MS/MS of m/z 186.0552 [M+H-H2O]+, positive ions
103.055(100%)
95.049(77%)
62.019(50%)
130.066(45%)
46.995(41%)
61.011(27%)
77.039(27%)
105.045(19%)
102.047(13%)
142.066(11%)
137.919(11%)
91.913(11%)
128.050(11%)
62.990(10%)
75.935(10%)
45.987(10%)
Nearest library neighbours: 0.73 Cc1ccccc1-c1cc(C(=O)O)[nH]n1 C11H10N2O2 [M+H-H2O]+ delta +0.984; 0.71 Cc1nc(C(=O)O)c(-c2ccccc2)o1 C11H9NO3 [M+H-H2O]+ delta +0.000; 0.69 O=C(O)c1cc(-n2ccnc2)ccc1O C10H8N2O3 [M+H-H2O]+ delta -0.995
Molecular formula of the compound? C11H9NO3
What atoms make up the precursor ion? C11H8NO2+
Fragment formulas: 142.066 C10H8N+; 130.066 C9H8N+; 128.050 C9H6N+; 77.039 C6H5+
What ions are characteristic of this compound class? 77.039 = phenyl
Proposed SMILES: Cc1cccc2c(=O)c(C(=O)O)c[nH]c12
Instrument: Orbitrap ID-X
Collision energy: NCE 60
